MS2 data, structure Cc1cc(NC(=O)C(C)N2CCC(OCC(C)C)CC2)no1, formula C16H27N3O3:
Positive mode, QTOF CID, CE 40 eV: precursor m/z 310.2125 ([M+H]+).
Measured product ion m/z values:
MZ|relative abundance|annotation
81.070|4.3|C6H9+
82.065|3.4|C5H8N+
84.080|4.3|C5H10N+
98.096|26.0|C6H12N+
110.097|34.3|C7H12N+
111.056|6.0|C5H7N2O+
112.112|11.6|C7H14N+
128.107|100.0|C7H14NO+
184.170|62.5|C11H22NO+
CCS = 177.7
